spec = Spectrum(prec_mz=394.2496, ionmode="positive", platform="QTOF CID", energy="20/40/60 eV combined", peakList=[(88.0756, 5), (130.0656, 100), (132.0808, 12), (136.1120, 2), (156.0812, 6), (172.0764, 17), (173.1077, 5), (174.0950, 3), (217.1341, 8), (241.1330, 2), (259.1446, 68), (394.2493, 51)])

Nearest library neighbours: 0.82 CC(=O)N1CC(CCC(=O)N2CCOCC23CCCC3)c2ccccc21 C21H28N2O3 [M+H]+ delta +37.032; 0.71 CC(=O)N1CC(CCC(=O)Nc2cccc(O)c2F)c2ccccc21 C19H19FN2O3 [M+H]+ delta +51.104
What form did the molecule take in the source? [M+H]+
Candidate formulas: C21H32FN3O3 (-1.1 ppm), C24H31N3O2 (+1.8 ppm), C19H32ClN7 (+3.9 ppm); 36 CHNOPSFCl formulas within 10 ppm
Determine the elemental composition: C24H31N3O2
Which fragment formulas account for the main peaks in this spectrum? 259.1446 C15H19N2O2+; 172.0764 C11H10NO+; 130.0656 C9H8N+
Please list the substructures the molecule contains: amide; aniline nitrogen; benzene ring
Structure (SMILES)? CCN(CCNC(=O)CCC1CN(C(C)=O)c2ccccc21)c1cccc(C)c1
Which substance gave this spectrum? 3-(1-acetyl-2,3-dihydro-1H-indol-3-yl)-N-{2-[ethyl(3-methylphenyl)amino]ethyl}propanamide
